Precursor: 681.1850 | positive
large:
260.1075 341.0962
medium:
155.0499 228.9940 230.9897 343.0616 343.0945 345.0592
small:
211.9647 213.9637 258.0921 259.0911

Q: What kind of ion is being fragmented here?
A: [2M+H]+
Q: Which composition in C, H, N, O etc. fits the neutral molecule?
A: C18H16N2O3S
Q: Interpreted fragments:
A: 260.1075 C18H14NO+, 258.0921 C18H12NO+, 155.0499 C11H7O+
Q: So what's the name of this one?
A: N-(4-methyl-3-sulfamoylphenyl)naphthalene-2-carboxamide
Q: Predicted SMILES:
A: Cc1ccc(NC(=O)c2ccc3ccccc3c2)cc1S(N)(=O)=O
Q: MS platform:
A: Bruker timsTOF Pro 2
Q: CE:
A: stepped 20/40/60 eV
Q: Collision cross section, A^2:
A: 249.6
